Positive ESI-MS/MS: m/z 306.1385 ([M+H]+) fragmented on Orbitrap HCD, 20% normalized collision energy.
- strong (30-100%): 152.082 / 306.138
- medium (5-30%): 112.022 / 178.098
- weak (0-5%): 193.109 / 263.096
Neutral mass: 305.1310
Molecular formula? C14H19N5OS
Q: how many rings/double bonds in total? 8
Can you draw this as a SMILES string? COc1cc(N2CCN(Cc3csc(C)n3)CC2)ncn1
